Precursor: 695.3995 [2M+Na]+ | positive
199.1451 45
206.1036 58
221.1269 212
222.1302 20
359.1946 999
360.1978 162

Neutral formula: C18H28N2O4. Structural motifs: amide, methoxy, tertiary amine, benzene ring, pyrrolidine. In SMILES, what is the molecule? COc1cc(C)ccc1OCC(=O)N(C)CC1CC(OC)CN1C. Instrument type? Bruker timsTOF Pro 2. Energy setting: 40 eV. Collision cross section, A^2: 264.4.
